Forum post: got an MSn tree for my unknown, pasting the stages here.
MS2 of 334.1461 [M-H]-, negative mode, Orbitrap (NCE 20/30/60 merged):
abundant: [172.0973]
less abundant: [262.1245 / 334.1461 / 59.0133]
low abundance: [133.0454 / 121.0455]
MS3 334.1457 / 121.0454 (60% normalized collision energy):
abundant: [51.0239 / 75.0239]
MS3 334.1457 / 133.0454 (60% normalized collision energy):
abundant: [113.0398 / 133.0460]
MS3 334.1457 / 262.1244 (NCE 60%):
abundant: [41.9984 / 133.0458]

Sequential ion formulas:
C18H21FNO4-, minus C10H15NO4 gives C8H6F-
C18H21FNO4-, minus C9H15NO4 gives C9H6F-
C18H21FNO4-, minus C3H4O2 gives C15H17FNO2-
- Best-fit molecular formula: C18H22FNO4
- Compound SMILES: O=C(O)CCN(CC1CCCO1)C(=O)C1CCc2cc(F)ccc21
- Name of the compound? 3-[1-(5-fluoro-2,3-dihydro-1H-inden-1-yl)-N-[(oxolan-2-yl)methyl]formamido]propanoic acid
